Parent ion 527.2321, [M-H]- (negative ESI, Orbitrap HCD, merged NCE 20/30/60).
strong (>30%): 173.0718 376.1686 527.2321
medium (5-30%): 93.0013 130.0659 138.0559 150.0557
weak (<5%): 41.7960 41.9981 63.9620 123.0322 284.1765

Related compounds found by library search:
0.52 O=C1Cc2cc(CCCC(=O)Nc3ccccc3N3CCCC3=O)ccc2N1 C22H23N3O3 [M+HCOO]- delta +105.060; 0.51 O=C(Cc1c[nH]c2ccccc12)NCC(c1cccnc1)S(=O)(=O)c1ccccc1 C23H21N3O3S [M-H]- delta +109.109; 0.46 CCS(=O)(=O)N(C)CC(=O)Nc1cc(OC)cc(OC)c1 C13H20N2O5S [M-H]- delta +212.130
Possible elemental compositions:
C20H38F5N2O6P (+1.2 ppm), C27H36N4O5S (-2.4 ppm), C19H35ClF6N6O2 (-3.9 ppm), C17H39F2N4O10P (+4.1 ppm), C26H37FO10 (+4.4 ppm); 169 CHNOPSFCl formulas within 5 ppm
Deduce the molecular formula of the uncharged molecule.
C27H36N4O5S
Which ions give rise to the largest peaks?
376.1686 C19H26N3O3S-, 173.0718 C10H9N2O-, 138.0559 C7H8NO2-, 130.0659 C9H8N-, 93.0013 C2H5O2S-
Molecule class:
Organoheterocyclic compounds > Indoles and derivatives > Indolecarboxylic acids and derivatives
Functional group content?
amide, methoxy, sulfonamide, benzene ring, pyridine, indole, piperidine
Structure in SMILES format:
CCS(=O)(=O)N1CCC(C(C)n2c(C)c(C(=O)NCc3c(OC)cc(C)[nH]c3=O)c3ccccc32)CC1
